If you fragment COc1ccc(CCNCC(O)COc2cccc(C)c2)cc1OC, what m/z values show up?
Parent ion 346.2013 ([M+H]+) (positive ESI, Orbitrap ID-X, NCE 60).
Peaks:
79.0541	15
103.0541	14
105.0698	36
133.0648	23
134.0726	23
135.0440	18
150.0675	100
165.0912	79
